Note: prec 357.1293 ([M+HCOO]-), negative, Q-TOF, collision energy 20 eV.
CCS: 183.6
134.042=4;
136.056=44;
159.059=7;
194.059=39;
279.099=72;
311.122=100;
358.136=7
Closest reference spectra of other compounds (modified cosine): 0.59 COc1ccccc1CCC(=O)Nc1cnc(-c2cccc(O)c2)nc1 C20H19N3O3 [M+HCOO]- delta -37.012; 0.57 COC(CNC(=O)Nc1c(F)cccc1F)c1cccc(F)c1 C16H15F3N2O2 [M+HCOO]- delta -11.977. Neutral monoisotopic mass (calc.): 312.1308. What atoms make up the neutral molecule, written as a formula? C15H21FN2O2S. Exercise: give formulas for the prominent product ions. 311.122 C15H20FN2O2S-; 279.099 C14H16FN2OS-; 136.056 C8H7FN-. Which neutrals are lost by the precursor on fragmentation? CH2O2 (formic acid from the adduct) to 311.122. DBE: 6. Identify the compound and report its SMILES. COC(CNC(=O)NCC1(SC)CC1)c1ccc(F)cc1.
